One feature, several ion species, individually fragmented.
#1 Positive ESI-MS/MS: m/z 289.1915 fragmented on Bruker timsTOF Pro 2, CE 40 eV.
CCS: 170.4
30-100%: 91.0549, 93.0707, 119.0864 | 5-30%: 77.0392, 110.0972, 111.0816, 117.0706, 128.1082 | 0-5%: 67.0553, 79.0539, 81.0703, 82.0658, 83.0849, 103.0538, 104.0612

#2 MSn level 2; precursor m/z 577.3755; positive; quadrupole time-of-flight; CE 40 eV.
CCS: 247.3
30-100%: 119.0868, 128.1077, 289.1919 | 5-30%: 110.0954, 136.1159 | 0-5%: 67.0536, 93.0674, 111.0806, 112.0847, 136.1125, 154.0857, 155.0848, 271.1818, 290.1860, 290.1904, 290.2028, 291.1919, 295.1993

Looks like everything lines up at 288.1842 from 289.1915 as [M+H]+, 288.1841 from 577.3755 as [2M+H]+ neutral.
What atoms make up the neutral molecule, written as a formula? C17H24N2O2. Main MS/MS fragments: from the [M+H]+ precursor, 119.0864 C9H11+, 117.0706 C9H9+, 110.0972 C7H12N+, 93.0707 C7H9+, 91.0549 C7H7+. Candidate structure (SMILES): CCc1ccccc1CNC(=O)NCC1CC2CCC1O2.
